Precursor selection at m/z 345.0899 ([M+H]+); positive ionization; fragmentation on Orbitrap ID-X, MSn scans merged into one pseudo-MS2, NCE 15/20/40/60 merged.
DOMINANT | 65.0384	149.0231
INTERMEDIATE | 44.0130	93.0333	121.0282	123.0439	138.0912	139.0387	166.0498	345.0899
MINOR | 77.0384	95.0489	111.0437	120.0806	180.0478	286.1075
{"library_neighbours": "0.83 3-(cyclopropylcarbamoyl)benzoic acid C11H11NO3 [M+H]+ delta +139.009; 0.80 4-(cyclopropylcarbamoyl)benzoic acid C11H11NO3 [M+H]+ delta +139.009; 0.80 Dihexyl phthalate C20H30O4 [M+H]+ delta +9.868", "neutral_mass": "344.0831", "candidate_formulas": "C20H13ClN4 (-0.7 ppm), C17H16N2O4S (-1.3 ppm), C14H14F2N2O6 (+1.8 ppm), C10H18F6N2S2 (+3.1 ppm), C10H13FN8O3S (+3.2 ppm); 53 CHNOPSFCl formulas within 5 ppm", "formula": "C17H16N2O4S", "diagnostic_ions": "77.0384 = phenyl", "smiles": "Cc1cc(C)c(O)c(NC(=S)NC(=O)c2ccc3c(c2)OCO3)c1"}
